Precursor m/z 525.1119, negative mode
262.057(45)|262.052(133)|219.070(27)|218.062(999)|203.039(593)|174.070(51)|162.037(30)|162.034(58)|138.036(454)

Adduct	[2M-H]-
Formula	C13H10FNO4
Fragments	262.052 C13H9FNO4-, 218.062 C12H9FNO2-, 138.036 C7H5FNO-
Groups	carboxylic acid, amide, benzene ring, furan, aryl fluoride
Smiles	O=C(NCc1ccc(C(=O)O)o1)c1ccc(F)cc1
Instrument	Bruker timsTOF Pro 2
Collision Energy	40 eV
Ccs	217.5
